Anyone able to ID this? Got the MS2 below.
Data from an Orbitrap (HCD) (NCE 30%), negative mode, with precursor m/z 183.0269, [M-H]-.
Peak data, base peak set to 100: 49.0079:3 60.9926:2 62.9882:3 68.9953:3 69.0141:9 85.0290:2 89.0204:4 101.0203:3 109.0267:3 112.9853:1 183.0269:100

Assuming [M-H]-, what neutral mass results? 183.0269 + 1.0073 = 184.0342 Da.
Accurate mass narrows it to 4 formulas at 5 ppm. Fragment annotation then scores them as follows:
C12H8S -2.7 ppm, 10%
C6H7F3O3 -3.0 ppm, 90%
C9H6F2O2 +3.2 ppm, 74%
Unlike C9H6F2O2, C6H7F3O3 can explain m/z 109.0267, namely as C4H4F3-.
C6H7F3O3 was retained as the molecular formula: -3.0 ppm, RDBE 2, best fragment agreement.
Taking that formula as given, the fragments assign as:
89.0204 C4H3F2-, loss of C2H3FO3
49.0079 C4H-, loss of C2H5F3O3
Hence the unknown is O=C(O)C1CCOC1C(F)(F)F, corresponding to C6H7F3O3.
